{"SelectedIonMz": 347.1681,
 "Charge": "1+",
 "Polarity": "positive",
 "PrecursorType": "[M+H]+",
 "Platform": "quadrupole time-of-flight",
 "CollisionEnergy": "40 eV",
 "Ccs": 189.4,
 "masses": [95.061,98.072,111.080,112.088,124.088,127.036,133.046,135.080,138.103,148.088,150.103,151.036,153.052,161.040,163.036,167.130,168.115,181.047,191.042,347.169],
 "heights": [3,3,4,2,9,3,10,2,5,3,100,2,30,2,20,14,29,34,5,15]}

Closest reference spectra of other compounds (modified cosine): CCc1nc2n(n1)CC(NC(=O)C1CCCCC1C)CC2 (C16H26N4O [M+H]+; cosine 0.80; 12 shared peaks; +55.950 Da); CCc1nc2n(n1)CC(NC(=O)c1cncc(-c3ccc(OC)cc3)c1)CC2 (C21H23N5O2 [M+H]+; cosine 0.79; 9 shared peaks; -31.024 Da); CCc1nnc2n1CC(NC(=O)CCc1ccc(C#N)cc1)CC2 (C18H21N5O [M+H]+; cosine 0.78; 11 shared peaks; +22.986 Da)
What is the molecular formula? C18H20F2N4O
Note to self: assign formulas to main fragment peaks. 181.047 C10H7F2O+; 163.036 C10H5F2+; 153.052 C9H7F2+; 111.080 C7H11O+
Elucidated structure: CCc1nc2n(n1)CC(NC(=O)C1CC1c1ccc(F)c(F)c1)CC2
